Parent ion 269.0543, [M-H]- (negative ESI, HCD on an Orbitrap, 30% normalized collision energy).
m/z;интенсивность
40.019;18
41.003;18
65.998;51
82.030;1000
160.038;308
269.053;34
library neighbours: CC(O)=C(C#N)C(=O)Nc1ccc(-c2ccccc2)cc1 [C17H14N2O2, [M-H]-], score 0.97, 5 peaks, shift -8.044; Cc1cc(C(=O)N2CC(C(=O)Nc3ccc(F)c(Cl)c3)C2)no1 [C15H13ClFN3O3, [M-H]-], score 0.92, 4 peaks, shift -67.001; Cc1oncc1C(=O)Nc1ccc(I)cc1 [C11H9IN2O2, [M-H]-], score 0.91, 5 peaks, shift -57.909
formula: C12H9F3N2O2
rdbe: 8
groups: amide; benzene ring; trifluoromethyl
smiles: Cc1oncc1C(=O)Nc1ccc(C(F)(F)F)cc1
name: leflunomide
